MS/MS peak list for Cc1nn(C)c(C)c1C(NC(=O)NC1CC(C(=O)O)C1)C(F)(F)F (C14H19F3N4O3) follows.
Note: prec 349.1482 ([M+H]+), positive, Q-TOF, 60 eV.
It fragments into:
# tall [30-100%]
191.0799; 141.0828; 111.0919; 110.0840; 109.0764
# medium [5-30%]
234.0855; 214.0791; 171.0735; 136.0876; 124.0005; 122.0718; 95.0605; 82.0652
# short [0-5%]
137.0709; 109.0268; 108.0681
Ion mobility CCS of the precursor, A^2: 182.0
